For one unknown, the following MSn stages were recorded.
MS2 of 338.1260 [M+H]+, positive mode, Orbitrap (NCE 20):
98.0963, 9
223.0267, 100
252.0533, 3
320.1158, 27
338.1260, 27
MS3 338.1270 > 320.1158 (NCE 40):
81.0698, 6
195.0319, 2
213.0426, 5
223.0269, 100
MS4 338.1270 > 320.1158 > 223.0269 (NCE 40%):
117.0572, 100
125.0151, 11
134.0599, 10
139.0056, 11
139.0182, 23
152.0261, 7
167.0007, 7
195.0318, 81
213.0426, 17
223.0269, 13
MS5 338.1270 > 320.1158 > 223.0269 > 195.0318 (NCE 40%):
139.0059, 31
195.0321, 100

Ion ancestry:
C16H21ClN3O3+ -(H2O)-> C16H19ClN3O2+ -(C6H11N)-> C10H8ClN2O2+ -(CO)-> C9H8ClN2O+
- Determine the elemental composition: C16H20ClN3O3
- Structure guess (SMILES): CC1CCN(C(=O)c2cc(N3CCNC3=O)ccc2Cl)CC1O
